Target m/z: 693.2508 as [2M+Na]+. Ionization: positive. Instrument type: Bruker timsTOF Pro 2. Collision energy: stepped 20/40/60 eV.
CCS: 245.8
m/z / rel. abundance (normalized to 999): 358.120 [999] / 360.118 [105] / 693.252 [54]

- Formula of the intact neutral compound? C16H21N3O3S
